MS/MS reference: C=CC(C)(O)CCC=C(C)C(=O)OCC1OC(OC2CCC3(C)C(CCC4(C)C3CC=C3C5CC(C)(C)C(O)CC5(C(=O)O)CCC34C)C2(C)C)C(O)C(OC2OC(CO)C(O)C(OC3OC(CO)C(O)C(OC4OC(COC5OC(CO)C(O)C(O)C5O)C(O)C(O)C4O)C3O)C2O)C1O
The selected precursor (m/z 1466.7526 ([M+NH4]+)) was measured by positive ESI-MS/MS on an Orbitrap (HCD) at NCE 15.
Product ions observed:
mz=121.101 int=19
mz=149.096 int=19
mz=167.107 int=31
mz=311.149 int=100
mz=325.115 int=16
mz=473.202 int=71
